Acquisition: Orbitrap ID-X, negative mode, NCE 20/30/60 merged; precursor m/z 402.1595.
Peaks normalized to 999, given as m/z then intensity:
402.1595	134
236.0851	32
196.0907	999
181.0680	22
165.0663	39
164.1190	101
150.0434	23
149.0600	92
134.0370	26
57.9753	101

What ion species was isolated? [M-H]-
MONOISOTOPIC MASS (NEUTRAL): 403.1678
m/z 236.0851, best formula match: C11H14N3OS-
State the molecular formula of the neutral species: C19H25N5O3S
Structure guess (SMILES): COc1ccc(C(=O)NNC(=O)CSc2nnc(C3CCCCC3)n2C)cc1
Identify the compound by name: 2-[(5-cyclohexyl-4-methyl-4H-1,2,4-triazol-3-yl)sulfanyl]-N'-(4-methoxybenzoyl)acetohydrazide
